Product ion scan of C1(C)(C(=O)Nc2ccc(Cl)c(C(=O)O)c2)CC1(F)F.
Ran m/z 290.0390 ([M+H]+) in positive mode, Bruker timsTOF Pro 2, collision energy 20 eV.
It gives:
> 290.0382:15 <C12H11ClF2NO3+>
> 272.0288:80 <C12H9ClF2NO2+>
> 270.0328:56 <C12H10ClFNO3+>
> 242.0382:100 <C11H10ClFNO2+>
> 222.0321:29 <C11H9ClNO2+>
> 206.0608:12 <C11H9FNO2+>
> 182.0005:26 <C8H5ClNO2+>
> 162.0715:7
